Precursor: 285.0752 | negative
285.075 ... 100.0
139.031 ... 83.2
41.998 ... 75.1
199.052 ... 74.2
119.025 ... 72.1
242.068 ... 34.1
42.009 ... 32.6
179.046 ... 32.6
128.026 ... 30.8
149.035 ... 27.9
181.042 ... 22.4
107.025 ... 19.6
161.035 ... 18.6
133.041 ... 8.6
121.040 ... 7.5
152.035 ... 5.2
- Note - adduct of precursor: [M-H]-
- Provide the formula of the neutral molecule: C9H11FN6O4
- Precursor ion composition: C9H10FN6O4-
- Which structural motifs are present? alcohol, pyrimidine, aryl fluoride
- Assigned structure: [N-]=[N+]=NC1C(CO)OC(n2cc(F)c(N)nc2=O)C1O
- Instrument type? Orbitrap ID-X
- Energy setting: 15% (normalized)
